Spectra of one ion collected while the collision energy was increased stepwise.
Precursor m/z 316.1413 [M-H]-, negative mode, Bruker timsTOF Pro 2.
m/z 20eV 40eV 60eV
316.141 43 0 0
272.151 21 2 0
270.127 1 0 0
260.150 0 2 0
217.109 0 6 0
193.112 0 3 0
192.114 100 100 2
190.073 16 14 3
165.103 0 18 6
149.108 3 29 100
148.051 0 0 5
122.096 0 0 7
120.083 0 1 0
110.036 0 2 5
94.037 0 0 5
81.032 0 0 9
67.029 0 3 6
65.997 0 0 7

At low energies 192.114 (C10H14N3O-) dominates the spectrum; 149.108 (C9H13N2-) does so at high energies.
1. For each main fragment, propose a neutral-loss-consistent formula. 272.151 C14H18N5O-, 192.114 C10H14N3O-, 190.073 C8H8N5O-, 165.103 C9H13N2O-, 149.108 C9H13N2-
2. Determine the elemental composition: C15H19N5O3
3. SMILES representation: O=C(O)Cn1ccc(NC(=O)c2cnn(C3CCCCC3)c2)n1
